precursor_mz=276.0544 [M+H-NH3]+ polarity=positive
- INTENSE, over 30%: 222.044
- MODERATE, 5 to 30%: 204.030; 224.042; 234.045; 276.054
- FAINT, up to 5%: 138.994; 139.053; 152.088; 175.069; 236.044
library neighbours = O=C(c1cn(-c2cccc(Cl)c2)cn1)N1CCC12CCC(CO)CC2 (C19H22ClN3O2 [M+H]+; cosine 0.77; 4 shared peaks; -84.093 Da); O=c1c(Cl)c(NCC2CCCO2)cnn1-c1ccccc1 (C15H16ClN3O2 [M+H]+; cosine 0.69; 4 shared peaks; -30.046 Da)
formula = C13H13ClN4O2
smiles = NC(=O)CCn1ccc(NC(=O)c2cccc(Cl)c2)n1
instrument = Bruker timsTOF Pro 2
collision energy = 20 eV
ccs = 161.3
